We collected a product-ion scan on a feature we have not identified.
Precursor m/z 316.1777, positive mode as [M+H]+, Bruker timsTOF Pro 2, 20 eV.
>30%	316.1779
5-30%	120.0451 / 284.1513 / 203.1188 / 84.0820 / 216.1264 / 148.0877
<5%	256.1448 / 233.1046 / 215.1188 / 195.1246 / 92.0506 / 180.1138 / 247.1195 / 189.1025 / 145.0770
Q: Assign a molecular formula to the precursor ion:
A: C16H22N5O2+
Q: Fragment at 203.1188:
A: C12H15N2O+
Q: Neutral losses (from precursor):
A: CH4O (methanol) to 284.1513
Q: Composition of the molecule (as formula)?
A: C16H21N5O2
Q: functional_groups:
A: amide, methoxy, pyridine, piperidine
Q: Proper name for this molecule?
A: 5-{2-[3-(methoxymethyl)-1H-1,2,4-triazol-5-yl]piperidine-1-carbonyl}-2-methylpyridine
Q: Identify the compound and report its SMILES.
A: COCc1n[nH]c(C2CCCCN2C(=O)c2ccc(C)nc2)n1
